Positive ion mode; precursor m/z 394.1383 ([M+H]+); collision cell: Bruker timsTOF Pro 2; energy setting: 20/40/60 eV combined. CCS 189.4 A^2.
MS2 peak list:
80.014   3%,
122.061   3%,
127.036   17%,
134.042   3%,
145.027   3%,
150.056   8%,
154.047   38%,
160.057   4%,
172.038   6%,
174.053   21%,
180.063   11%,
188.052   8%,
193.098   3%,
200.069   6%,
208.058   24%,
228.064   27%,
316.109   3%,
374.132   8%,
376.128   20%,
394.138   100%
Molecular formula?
C19H18F3N3O3
In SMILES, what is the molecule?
O=C(NC1CCN(c2ccccc2C(F)(F)F)C1=O)c1onc2c1CCCC2
